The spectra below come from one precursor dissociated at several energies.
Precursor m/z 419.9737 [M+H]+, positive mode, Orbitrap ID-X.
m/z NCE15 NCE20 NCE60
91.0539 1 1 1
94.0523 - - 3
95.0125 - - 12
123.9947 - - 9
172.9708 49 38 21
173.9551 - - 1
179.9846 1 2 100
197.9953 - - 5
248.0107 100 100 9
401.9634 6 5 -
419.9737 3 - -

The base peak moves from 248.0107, C12H7ClNO3+, at the lowest energy to 179.9846, C8H3ClNO2+, at the highest.
Predicted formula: C17H11BrClN3O3
Any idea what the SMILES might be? O=C(Nc1ccc(Cl)cc1C(=O)Nc1ccc(Br)cn1)c1ccco1
State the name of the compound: N-(2-{[(5-bromo-2-pyridinyl)amino]carbonyl}-4-chlorophenyl)-2-furamide
